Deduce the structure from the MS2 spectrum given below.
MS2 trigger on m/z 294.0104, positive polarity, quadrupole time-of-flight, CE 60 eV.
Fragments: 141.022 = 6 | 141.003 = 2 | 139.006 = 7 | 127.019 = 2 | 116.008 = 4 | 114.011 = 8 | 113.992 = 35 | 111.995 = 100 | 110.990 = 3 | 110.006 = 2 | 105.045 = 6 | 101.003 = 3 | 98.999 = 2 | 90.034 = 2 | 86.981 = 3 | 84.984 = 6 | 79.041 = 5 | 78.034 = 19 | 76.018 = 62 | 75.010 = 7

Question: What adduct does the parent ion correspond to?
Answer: [M+H]+
Question: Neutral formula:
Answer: C12H8ClN3O2S
Question: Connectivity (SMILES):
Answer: O=c1oc(-c2cccs2)nn1Cc1ccc(Cl)cn1
